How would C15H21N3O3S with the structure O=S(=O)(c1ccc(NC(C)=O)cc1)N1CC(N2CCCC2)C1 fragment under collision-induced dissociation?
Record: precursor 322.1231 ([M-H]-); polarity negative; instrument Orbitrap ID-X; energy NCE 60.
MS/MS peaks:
#m/z;интенсивность;отнесение
133.053;100;C8H7NO-
149.047;73;
122.024;24;
197.014;14;C8H7NO3S-
94.029;11;
134.024;10;
136.040;6;
225.033;6;C9H9N2O3S-
92.050;6;C6H6N-
77.965;5;NO2S-
106.029;4;
134.060;4;C8H8NO-
198.021;3;C8H8NO3S-
155.004;3;C6H5NO2S-
